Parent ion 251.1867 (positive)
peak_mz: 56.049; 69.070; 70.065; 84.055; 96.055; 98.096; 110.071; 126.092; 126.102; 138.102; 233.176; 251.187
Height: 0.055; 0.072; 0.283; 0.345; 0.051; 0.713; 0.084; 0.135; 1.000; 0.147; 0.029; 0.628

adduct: [M+H]+
formula: C13H22N4O
groups: amide; secondary amine; piperidine; pyrazole
smiles: CC(C)c1cc(NC(=O)C2(C)CCCNC2)n[nH]1
instrument: Orbitrap ID-X, MSn scans merged into one pseudo-MS2
collision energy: stepped or merged NCE 20/30/40/60
